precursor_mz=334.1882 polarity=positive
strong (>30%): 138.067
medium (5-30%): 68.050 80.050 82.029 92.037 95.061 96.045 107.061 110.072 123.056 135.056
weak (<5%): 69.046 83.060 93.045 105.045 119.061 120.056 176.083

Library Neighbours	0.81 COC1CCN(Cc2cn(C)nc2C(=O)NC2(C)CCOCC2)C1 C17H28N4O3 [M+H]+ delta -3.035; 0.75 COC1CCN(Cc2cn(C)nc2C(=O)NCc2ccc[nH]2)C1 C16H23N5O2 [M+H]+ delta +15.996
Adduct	[M+H]+
Candidate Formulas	C16H23N5O3 (+2.5 ppm), C13H27ClF3N3O (+4.3 ppm), C12H27F3N3O2P (+4.9 ppm), C11H23F4N5O2 (+6.4 ppm), C13H27N5O3S (-7.6 ppm); 23 CHNOPSFCl formulas within 10 ppm
Formula	C16H23N5O3
Fragments	138.067 C6H8N3O+; 135.056 C7H7N2O+; 123.056 C6H7N2O+; 110.072 C5H8N3+; 107.061 C6H7N2+; 95.061 C5H7N2+; 80.050 C5H6N+; 68.050 C4H6N+
Smiles	COC1CCN(Cc2cn(C)nc2C(=O)NCc2conc2C)C1
Instrument	Bruker timsTOF Pro 2
Collision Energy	60 eV
Ccs	183.2
